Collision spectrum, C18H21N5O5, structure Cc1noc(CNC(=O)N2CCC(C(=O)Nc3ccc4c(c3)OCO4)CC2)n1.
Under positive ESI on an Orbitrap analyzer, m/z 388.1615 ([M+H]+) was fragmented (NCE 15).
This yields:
112.0755   74 "C6H10NO+"
249.1234   100 "C13H17N2O3+"
275.1028   33 "C14H15N2O4+"
293.1135   15
388.1611   13 "C18H22N5O5+"
